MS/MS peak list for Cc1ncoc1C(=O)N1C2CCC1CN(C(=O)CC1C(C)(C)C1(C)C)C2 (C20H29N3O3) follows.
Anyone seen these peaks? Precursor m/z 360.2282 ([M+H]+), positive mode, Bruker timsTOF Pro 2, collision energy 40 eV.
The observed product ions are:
96.082/5 "C6H10N+"; 97.066/6 "C6H9O+"; 97.102/2 "C7H13+"; 110.024/10 "C5H4NO2+"; 111.118/3 "C8H15+"
139.087/4 "C7H11N2O+"; 177.067/4 "C9H9N2O2+"; 205.098/7 "C11H13N2O2+"; 222.124/100 "C11H16N3O2+"; 304.167/8 "C16H22N3O3+"
360.229/21 "C20H30N3O3+"
